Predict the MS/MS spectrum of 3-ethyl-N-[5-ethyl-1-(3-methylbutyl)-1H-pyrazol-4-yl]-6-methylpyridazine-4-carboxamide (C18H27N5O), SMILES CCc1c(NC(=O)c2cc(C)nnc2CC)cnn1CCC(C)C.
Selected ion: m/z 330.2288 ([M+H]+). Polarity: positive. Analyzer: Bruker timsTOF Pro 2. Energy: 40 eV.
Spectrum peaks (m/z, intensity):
77.039 14
93.071 8
108.069 17 C6H8N2+
121.077 51 C7H9N2+
122.084 54 C7H10N2+
123.092 84 C7H11N2+
124.089 41 C6H10N3+
138.067 25 C6H8N3O+
139.087 10
149.072 93 C8H9N2O+
151.087 21 C8H11N2O+
166.098 8 C8H12N3O+
180.150 13 C10H18N3+
182.166 23 C10H20N3+
208.145 41 C11H18N3O+
260.152 100 C13H18N5O+
330.231 65 C18H28N5O+
CCS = 183.4
